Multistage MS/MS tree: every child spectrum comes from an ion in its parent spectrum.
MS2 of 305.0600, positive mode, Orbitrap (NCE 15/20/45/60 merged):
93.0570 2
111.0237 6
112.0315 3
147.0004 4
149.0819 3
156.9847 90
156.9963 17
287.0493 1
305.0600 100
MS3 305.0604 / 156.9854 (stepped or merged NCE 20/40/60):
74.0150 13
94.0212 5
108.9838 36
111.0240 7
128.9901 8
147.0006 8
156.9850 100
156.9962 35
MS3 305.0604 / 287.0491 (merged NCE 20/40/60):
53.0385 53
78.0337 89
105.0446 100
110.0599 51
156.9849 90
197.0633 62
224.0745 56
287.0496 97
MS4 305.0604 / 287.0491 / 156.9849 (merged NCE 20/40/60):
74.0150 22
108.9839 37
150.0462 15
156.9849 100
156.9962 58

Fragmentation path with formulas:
C14H11ClFN4O+, minus C7H8N4 gives C7H3ClFO+
C14H11ClFN4O+, minus H2O gives C14H9ClFN4+
- Which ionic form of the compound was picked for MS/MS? [M+H]+
- Which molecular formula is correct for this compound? C14H10ClFN4O
- Give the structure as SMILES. c1cc(C)cc2nnc(NC(=O)c3cc(F)ccc3Cl)n12
